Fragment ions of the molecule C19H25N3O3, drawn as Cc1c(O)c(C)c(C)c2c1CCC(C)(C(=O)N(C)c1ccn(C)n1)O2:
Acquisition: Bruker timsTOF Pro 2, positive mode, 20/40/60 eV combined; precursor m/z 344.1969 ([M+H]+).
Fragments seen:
strong (>30%): 205.1231 [C13H17O2+]
medium (5-30%): 344.1981 [C19H26N3O3+] 190.0993 [C10H12N3O+] 187.1126 [C13H15O+] 180.1138 [C9H14N3O+] 175.0759 [C11H11O2+] 165.0916 [C10H13O2+] 152.1187 [C8H14N3+] 149.0966 [C10H13O+] 137.0964 [C9H13O+] 112.0876 [C5H10N3+]
weak (<5%): 122.0729 [C6H8N3+]
CCS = 184.4
